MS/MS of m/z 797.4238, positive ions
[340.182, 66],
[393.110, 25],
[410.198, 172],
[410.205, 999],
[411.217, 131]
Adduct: [2M+Na]+
Neutral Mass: 387.2158
Formula: C21H29N3O4
Instrument: Bruker timsTOF Pro 2
Collision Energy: 60 eV
Ccs: 276.2
